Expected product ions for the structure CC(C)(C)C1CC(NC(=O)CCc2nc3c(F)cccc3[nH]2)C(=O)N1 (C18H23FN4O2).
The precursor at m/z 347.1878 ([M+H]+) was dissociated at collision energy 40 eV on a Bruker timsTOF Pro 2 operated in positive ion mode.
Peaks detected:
BIG PEAKS at m/z 191.0622.
MID-SIZE PEAKS at m/z 149.0515, 163.0672, 86.0967.
SMALL PEAKS at m/z 157.1339, 190.0776, 175.0672.
